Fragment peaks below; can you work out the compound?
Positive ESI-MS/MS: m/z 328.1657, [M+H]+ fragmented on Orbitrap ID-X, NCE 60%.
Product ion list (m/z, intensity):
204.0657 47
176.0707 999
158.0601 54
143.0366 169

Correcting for [M+H]+, the parent compound comes out at 328.1657 - 1.0073 = 327.1584 Da.
Q: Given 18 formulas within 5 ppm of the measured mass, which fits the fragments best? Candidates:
C9H23FN7O3P +0.1 ppm, 87%
C18H21N3O3 +0.4 ppm, 100%
C12H22N7O2P +3.6 ppm, 96%
Scoring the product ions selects C18H21N3O3 (mass error +0.4 ppm, RDBE 10).
Breaking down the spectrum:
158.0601 C10H8NO+, loss of C8H14N2O2
143.0366 C9H5NO+, loss of C9H17N2O2
Fragmentation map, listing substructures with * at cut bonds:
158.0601 *c1cc2ccccc2c(OC)n1
143.0366 *Oc1nc(*)cc2ccccc12
The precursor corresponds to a C18H21N3O3 species with structure CNC(=O)C1(NC(=O)c2cc3ccccc3c(OC)n2)CCCC1.
